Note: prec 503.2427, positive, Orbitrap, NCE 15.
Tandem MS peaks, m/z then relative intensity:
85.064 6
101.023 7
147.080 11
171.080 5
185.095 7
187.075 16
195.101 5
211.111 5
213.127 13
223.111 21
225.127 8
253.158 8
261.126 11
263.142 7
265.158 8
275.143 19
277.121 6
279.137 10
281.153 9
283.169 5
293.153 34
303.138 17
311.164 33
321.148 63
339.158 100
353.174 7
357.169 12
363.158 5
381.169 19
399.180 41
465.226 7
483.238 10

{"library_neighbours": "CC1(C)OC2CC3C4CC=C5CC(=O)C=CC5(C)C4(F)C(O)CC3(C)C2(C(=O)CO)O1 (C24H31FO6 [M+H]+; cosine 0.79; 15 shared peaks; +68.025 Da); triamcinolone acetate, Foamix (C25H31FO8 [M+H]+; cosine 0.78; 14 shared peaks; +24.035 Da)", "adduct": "[M+H]+", "formula": "C28H35FO7", "groups": "ester; ketone; alcohol; steroid-type tetracycle", "smiles": "CC(=O)OCC(=O)C12OC3(CCCC3)OC1CC1C3CCC4=CC(=O)C=CC4(C)C3(F)C(O)CC12C", "name": "amcinonide"}
